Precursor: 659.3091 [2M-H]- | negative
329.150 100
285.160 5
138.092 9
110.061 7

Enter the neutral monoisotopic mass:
330.1580
Top-ranked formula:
C18H22N2O4
Groups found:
carboxylic acid; amide; benzene ring; piperazine
Report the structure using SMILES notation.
CC1(C)CN(C(=O)C2CC2)CCN1C(=O)c1cccc(C(=O)O)c1
Name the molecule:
3-(4-cyclopropanecarbonyl-2,2-dimethylpiperazine-1-carbonyl)benzoic acid
Which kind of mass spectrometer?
Bruker timsTOF Pro 2
CE:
20/40/60 eV combined
Collision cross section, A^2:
258.9
